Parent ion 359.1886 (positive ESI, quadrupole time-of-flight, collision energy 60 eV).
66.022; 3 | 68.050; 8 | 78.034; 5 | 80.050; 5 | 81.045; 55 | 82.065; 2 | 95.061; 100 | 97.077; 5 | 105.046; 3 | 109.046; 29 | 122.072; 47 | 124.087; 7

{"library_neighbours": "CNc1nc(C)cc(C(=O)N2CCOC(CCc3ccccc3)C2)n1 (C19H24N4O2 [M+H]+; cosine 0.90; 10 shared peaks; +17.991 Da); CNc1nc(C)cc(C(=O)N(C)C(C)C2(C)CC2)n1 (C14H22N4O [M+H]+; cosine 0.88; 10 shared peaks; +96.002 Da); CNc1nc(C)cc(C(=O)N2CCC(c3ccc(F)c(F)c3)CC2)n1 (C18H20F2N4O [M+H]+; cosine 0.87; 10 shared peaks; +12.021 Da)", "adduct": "[M+H]+", "formula": "C19H23FN4O2", "fragments": "124.087 C6H10N3+; 109.046 C7H6F+; 68.050 C4H6N+", "smiles": "CNc1nc(C)cc(C(=O)N2CCC(CO)(Cc3ccc(F)cc3)C2)n1"}
